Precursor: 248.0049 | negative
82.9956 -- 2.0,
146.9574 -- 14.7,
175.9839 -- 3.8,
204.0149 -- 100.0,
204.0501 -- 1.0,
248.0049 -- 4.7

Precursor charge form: [M-H]-
Possible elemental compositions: C7H7NO9 (+0.4 ppm), C10H10Cl2FNO (-0.7 ppm), C8H11NO4S2 (-3.1 ppm), C6H11ClF2NO3P (-4.6 ppm); 15 CHNOPSFCl formulas within 5 ppm
Deduce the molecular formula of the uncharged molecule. C8H11NO4S2
Annotated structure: CCN(C)S(=O)(=O)c1csc(C(=O)O)c1
Instrument: Orbitrap ID-X
Energy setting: 20% (normalized)
